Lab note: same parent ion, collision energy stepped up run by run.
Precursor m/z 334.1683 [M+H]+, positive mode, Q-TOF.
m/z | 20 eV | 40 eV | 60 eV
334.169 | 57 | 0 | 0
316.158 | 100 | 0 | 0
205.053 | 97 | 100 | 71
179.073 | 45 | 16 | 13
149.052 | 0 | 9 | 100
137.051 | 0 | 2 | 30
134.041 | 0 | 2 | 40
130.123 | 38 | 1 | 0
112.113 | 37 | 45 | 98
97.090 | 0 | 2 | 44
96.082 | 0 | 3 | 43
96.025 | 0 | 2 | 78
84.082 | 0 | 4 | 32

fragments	316.158 C16H19FN5O+, 205.053 C9H6FN4O+, 179.073 C8H8FN4+, 130.123 C7H16NO+, 112.113 C7H14N+, 97.090 C6H11N+, 96.082 C6H10N+, 96.025 C5H3FN+
formula	C16H20FN5O2
smiles	CC(C)(O)C1CCCN1C(=O)Nc1ccn(-c2ncccc2F)n1
